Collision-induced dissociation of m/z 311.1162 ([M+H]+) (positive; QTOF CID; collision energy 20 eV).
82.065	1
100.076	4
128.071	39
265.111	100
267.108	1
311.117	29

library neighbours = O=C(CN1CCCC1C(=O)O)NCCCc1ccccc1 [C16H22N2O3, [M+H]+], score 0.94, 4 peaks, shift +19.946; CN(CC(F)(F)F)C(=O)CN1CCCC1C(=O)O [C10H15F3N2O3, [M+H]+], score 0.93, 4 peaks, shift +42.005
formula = C15H19ClN2O3
fragments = 265.111 C14H18ClN2O+, 128.071 C6H10NO2+, 100.076 C5H10NO+
smiles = O=C(CN1CCCC1C(=O)O)NCCc1ccc(Cl)cc1
